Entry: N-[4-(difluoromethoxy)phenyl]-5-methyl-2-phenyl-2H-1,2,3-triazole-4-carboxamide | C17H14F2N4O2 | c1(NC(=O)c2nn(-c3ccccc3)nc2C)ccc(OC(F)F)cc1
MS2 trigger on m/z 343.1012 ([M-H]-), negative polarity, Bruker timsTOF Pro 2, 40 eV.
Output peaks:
over 30%: 102.0349,117.0458,131.0618,158.0720 | 5 to 30%: 134.0249 | up to 5%: 77.0391,91.0416
CCS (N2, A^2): 184.5
